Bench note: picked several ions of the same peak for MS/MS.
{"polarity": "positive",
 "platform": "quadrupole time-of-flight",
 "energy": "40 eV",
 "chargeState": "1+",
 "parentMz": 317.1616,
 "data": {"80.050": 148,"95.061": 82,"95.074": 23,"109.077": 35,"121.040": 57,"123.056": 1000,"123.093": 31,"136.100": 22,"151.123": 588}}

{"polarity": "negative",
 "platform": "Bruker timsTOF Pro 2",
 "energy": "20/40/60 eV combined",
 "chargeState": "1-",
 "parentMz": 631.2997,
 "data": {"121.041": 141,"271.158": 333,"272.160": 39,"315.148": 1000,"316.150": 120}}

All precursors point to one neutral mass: 316.1543 from 317.1616 as [M+H]+, 316.1535 from 631.2997 as [2M-H]-.
FORMULA	C16H20N4O3
FRAGMENTS	from the [M+H]+ precursor, 151.123 C9H15N2+, 123.056 C6H7N2O+, 121.040 C6H5N2O+, 95.061 C5H7N2+, 80.050 C5H6N+
SMILES	CCC(NC(=O)c1cc(C(=O)O)ccn1)c1c(C)nn(C)c1C
